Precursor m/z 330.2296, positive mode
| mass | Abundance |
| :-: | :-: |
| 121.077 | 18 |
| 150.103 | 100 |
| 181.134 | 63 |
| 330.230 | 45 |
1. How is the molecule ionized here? [M+H]+
2. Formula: C18H27N5O
3. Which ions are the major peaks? 181.134 C10H17N2O+, 150.103 C8H12N3+, 121.077 C7H9N2+
4. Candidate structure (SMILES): CCn1nccc1C1OCCCC1CNC(C)c1nccnc1C
5. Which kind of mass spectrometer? Bruker timsTOF Pro 2
6. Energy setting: 20 eV
7. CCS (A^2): 178.4
